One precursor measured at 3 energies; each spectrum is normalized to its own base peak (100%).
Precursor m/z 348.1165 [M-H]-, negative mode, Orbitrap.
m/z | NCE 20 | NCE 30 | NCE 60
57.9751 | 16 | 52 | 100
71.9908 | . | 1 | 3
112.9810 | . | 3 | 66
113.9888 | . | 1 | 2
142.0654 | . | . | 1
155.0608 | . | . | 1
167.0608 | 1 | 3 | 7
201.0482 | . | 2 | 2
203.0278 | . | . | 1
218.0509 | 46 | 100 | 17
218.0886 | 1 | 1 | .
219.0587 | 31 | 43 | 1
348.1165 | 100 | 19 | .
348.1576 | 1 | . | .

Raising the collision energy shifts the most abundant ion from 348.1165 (C20H18N3OS-) to 57.9751 (CNS-).
Question: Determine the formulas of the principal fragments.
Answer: 219.0587 C11H11N2OS-, 218.0509 C11H10N2OS-, 112.9810 C3HN2OS-, 57.9751 CNS-
Question: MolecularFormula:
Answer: C20H19N3OS
Question: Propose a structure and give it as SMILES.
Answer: CC(c1ccccc1)N1C(=O)C(Cc2c[nH]c3ccccc23)NC1=S
